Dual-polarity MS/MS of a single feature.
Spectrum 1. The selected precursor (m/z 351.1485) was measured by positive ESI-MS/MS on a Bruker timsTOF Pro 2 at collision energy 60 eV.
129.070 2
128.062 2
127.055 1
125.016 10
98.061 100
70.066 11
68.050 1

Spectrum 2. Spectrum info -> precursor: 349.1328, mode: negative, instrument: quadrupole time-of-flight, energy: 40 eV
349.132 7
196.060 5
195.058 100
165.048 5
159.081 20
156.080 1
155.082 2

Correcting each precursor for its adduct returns 350.1412 from 351.1485 as [M+H]+; 350.1401 from 349.1328 as [M-H]-.
FORMULA: C18H23ClN2O3
FRAGMENTS: from the [M+H]+ precursor, 125.016 C7H6Cl+, 98.061 C5H8NO+, 70.066 C4H8N+
SMILES: CN1C(=O)CCC1C(=O)NCC1(c2cccc(Cl)c2)CCOCC1
NAME: N-{[4-(3-chlorophenyl)oxan-4-yl]methyl}-1-methyl-5-oxopyrrolidine-2-carboxamide
